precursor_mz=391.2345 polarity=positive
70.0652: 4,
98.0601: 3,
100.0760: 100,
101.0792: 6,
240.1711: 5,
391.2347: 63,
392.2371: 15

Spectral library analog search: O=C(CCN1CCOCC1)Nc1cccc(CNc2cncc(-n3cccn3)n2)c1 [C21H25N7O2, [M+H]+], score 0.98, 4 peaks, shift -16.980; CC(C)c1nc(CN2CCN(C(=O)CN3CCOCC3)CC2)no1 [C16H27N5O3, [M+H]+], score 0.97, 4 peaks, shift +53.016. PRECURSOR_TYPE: [M+H]+. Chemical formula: C20H30N4O4. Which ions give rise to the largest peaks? 240.1711 C12H22N3O2+; 100.0760 C5H10NO+; 70.0652 C4H8N+. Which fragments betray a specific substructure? 100.0760 = methylene-morpholinium. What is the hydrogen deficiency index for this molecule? 8. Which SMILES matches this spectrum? C1COCCN1CC(=O)N1CCN(C(C)C(=O)Nc2ccc(OC)cc2)CC1. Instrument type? Bruker timsTOF Pro 2. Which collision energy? 20/40/60 eV combined. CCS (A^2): 185.9.
